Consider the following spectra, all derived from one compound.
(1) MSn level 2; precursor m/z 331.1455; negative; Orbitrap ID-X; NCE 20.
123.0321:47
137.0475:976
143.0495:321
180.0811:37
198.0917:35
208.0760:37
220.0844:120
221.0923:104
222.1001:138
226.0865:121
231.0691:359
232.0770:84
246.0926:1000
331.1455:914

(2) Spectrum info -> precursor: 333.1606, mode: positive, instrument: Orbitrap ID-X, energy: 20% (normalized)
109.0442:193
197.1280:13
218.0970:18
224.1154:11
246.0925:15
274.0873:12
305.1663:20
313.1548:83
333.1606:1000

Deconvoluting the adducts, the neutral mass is 332.1528 from 331.1455 as [M-H]-, 332.1533 from 333.1606 as [M+H]+.
1. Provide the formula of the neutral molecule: C18H21FN2O3
2. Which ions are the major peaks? from the [M+H]+ precursor, 313.1548 C18H21N2O3+, 109.0442 C7H6F+
3. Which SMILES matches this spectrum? c1(C)cc(=O)c(OCc2ccccc2F)cn1CC(=O)NC(C)C
